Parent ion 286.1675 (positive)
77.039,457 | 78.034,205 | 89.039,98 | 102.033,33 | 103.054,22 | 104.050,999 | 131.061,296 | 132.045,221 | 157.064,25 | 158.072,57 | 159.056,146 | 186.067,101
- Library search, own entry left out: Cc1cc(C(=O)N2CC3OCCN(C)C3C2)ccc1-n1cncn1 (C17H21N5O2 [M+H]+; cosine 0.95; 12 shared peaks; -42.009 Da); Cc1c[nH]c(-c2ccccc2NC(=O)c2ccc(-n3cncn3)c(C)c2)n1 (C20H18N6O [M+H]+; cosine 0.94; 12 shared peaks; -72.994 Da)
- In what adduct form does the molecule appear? [M+H]+
- Neutral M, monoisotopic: 285.1590
- Based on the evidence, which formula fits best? C15H19N5O
- Give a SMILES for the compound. Cc1cc(C(=O)N2CCCC(N)C2)ccc1-n1cncn1
- Instrument: Bruker timsTOF Pro 2
- Which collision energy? 60 eV
